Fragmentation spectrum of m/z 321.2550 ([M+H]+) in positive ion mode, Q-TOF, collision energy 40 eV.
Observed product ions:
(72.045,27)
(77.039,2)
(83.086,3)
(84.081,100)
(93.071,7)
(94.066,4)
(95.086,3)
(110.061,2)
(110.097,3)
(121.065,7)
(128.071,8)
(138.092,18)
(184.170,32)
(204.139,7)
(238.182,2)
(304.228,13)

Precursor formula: C19H33N2O2+. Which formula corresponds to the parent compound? C19H32N2O2. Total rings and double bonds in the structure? 5. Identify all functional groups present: amide, primary amine, piperidine. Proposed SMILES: NC1C2CCC(C2)C1C(=O)N1CCC(OCC2CCCC2)CC1. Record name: 3-[4-(cyclopentylmethoxy)piperidine-1-carbonyl]bicyclo[2.2.1]heptan-2-amine.
